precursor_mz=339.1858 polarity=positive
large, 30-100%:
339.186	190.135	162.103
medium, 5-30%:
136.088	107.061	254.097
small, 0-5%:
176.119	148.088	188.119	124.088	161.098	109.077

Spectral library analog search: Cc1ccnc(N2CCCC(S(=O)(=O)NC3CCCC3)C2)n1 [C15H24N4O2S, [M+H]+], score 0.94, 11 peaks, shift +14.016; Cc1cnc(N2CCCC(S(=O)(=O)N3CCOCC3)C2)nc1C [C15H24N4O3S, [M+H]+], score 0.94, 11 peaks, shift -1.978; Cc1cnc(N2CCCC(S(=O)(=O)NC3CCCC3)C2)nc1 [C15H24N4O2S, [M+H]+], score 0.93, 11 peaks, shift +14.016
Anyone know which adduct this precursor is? [M+H]+
Candidate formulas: C16H26N4O2S (+2.6 ppm), C13H24F2N4O4 (+5.8 ppm), C13H30N4O2S2 (-7.4 ppm); 36 CHNOPSFCl formulas within 10 ppm
Proposed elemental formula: C16H26N4O2S
Looking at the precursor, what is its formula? C16H27N4O2S+
Can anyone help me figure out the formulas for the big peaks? 254.097 C11H16N3O2S+, 190.135 C11H16N3+, 162.103 C9H12N3+, 136.088 C7H10N3+, 107.061 C6H7N2+
Which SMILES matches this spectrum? Cc1cc(C)nc(N2CCCC(S(=O)(=O)NC3CCCC3)C2)n1
Instrument: Bruker timsTOF Pro 2
Collision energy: 20/40/60 eV combined
Collision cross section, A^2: 178.8
